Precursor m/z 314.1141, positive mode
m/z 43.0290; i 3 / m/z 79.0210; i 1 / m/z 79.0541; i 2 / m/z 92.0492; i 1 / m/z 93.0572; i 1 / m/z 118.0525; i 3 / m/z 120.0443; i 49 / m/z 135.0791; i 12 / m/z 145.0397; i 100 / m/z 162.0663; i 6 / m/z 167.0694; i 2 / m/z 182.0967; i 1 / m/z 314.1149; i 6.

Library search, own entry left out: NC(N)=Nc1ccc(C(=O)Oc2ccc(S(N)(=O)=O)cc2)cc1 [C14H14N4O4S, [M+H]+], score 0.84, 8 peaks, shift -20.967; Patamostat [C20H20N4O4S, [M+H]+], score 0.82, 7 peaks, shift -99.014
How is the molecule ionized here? [M+H]+
Formula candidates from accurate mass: C9H15N9O2S (-0.4 ppm), C16H15N3O4 (+1.8 ppm), C11H16ClN7O2 (+4.5 ppm); 21 CHNOPSFCl formulas within 5 ppm
Deduce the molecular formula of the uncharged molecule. C16H15N3O4
Assigned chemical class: Depsides and depsidones
Putative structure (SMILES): c1cc(CC(=O)O)ccc1OC(=O)c1ccc(N=C(N)N)cc1
Instrument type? Orbitrap ID-X
Which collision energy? NCE 45%
